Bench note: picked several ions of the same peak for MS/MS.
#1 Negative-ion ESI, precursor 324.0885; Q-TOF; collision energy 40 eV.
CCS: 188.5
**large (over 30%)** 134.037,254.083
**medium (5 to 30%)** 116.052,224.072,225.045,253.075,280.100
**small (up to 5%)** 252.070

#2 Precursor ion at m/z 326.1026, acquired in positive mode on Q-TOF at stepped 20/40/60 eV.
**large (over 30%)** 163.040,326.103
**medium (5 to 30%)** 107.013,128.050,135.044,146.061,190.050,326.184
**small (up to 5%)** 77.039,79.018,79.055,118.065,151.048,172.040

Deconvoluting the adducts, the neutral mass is 325.0958 from 324.0885 as [M-H]-, 325.0953 from 326.1026 as [M+H]+.
FORMULA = C18H15NO5
FRAGMENTS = from the [M-H]- precursor, 280.100 C17H14NO3-; 254.083 C15H12NO3-; 253.075 C15H11NO3-; 224.072 C14H10NO2-; 134.037 C8H6O2-
SMILES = O=C(O)c1ccc2c(c1)CCN2C(=O)c1ccc2c(c1)OCCO2
